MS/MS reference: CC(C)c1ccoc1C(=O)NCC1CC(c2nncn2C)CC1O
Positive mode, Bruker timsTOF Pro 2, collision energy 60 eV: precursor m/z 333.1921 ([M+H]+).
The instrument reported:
strong (>30%): 162.1035 147.0796 146.0723 137.0605 109.0658 109.0294 91.0551 84.0568 81.0710 79.0554 77.0398
medium (5-30%): 119.0499
CCS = 180.3
